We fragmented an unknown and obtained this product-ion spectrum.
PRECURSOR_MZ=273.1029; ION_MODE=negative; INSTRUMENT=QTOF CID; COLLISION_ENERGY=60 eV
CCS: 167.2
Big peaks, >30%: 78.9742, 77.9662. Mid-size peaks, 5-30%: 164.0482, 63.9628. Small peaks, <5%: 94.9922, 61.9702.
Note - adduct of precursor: [M-H]-
Formula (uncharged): C10H18N4O3S
Annotation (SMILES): Cc1noc(C)c1CN1CCN(S(N)(=O)=O)CC1
